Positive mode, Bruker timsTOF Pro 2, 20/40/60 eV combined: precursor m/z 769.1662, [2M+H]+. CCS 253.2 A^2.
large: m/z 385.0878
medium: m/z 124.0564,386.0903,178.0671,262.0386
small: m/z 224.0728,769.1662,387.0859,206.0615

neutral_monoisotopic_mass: 384.0791. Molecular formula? C16H17FN2O6S. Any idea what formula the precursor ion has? C32H35F2N4O12S2+. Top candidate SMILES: O=C(O)C1CS(=O)(=O)CCN1C(=O)C1CC(=O)N(c2ccccc2F)C1. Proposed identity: 4-[1-(2-fluorophenyl)-5-oxopyrrolidine-3-carbonyl]-1,1-dioxo-1lambda6-thiomorpholine-3-carboxylic acid.
